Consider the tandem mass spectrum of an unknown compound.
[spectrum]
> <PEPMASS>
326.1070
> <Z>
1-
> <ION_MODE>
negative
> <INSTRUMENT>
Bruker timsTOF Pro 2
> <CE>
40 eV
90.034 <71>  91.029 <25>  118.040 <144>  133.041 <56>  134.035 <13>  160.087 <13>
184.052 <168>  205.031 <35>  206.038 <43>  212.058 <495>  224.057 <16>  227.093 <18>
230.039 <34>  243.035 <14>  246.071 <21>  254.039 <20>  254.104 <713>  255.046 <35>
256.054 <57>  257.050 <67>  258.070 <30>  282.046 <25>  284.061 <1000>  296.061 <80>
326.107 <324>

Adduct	[M-H]-
Formula	C16H17N5OS
Smiles	Cc1csc(-c2cnc(C=Cc3ccnn3C(C)C)[nH]c2=O)n1
